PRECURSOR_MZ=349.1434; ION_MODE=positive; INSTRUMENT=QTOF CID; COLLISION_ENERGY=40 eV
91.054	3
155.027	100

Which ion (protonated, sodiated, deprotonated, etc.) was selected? [M+H]+
Molecule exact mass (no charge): 348.1353
Which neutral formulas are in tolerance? C17H21ClN4O2 (+2.4 ppm), C10H23F2N4O5P (-3.7 ppm), C15H25O7P (+6.7 ppm), C14H27ClF2O3S (+6.8 ppm), C14H25ClN4O2S (-7.3 ppm); 81 CHNOPSFCl formulas within 10 ppm
Predicted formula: C17H21ClN4O2
Single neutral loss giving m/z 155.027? C9H14N4O
Peaks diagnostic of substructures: 91.054 = benzyl/tropylium
Functional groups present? methoxy, tertiary amine, benzene ring, piperazine, pyrimidine, aryl chloride
Molecular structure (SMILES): N1(c2nccc(OC)n2)CCN(Cc2ccc(OC)cc2Cl)CC1
